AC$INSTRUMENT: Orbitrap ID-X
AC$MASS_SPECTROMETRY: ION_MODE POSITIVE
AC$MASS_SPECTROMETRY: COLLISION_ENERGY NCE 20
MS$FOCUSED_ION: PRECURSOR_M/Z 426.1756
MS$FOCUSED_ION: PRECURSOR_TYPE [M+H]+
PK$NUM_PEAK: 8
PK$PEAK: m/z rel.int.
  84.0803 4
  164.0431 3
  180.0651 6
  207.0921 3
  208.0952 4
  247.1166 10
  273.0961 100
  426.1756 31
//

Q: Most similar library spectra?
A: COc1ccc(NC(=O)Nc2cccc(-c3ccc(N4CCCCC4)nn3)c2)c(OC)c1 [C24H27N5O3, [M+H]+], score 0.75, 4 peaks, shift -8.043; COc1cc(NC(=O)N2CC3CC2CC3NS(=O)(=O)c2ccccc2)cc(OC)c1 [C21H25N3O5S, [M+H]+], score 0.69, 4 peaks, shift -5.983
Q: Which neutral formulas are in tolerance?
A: C18H29F2NO6S (-0.1 ppm), C13H28Cl2F3N7O (-0.3 ppm), C19H22F3N5O3 (+2.0 ppm), C13H27N7O7S (-2.2 ppm), C22H21F2N5O2 (+4.7 ppm); 73 CHNOPSFCl formulas within 5 ppm
Q: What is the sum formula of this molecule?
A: C19H22F3N5O3
Q: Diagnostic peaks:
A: 84.0803 = tetrahydropyridinium (piperidine type)
Q: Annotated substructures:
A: methoxy; urea; benzene ring; piperidine; pyrimidine; trifluoromethyl
Q: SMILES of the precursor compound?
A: COc1ccc(NC(=O)N2CCC(Nc3cc(C(F)(F)F)ncn3)CC2)cc1OC
